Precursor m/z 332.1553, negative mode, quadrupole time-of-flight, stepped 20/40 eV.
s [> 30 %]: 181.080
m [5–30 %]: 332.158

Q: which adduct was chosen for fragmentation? [M-H]-. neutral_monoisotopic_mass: 333.1623. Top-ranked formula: C16H23N5OS. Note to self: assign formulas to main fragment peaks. 181.080 C9H13N2S-. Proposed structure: CCC1CCc2nc(NC(=O)NCCc3ccn(C)n3)sc2C1.
